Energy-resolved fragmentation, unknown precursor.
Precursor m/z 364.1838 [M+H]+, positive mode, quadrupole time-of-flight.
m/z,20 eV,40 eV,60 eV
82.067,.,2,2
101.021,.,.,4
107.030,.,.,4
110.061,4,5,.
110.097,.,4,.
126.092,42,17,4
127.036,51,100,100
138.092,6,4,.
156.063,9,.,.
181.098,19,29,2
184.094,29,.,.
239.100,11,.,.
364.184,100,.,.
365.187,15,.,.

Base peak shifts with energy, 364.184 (C19H24F2N3O2+) first, then 127.036 (C7H5F2+) at the top of the ramp.
Question: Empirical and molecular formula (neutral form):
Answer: C19H23F2N3O2
Question: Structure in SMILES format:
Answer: Fc1cc(F)ccc1CN(C(=O)NCc1c(CC)noc1CC)C1CC1
